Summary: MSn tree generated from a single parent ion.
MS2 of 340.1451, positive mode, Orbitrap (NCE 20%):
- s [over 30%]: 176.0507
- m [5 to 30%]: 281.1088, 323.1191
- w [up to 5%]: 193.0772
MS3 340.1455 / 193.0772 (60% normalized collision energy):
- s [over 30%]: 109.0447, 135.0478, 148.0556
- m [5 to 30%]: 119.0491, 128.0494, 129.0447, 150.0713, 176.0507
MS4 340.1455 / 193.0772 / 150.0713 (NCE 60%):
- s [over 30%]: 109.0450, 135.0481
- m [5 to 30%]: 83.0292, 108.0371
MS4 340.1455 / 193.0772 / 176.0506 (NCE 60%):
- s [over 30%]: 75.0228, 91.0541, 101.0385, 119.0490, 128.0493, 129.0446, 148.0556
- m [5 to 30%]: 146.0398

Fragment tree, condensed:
C19H19FN3O2+, minus C9H9NO gives C10H10FN2O+, minus CHNO gives C9H9FN+
C19H19FN3O2+, minus C9H9NO gives C10H10FN2O+, minus H3N gives C10H7FNO+
What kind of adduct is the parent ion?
[M+H]+
What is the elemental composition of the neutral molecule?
C19H18FN3O2
What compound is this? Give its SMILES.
Cn1cc(C(=O)NC(CC(N)=O)c2ccccc2)c2cc(F)ccc21
